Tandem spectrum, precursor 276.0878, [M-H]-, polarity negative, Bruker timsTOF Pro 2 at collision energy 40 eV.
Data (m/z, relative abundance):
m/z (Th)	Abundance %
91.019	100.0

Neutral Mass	277.0950
Candidate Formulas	C14H15NO5 (+0.2 ppm), C9H15F4NO4 (+4.9 ppm), C12H14F3NO3 (+9.0 ppm); 24 CHNOPSFCl formulas within 10 ppm
Formula	C14H15NO5
Precursor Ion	C14H14NO5-
Rdbe	8
Smiles	O=C(O)C1CCCN(C(=O)c2cccc3c2OCO3)C1
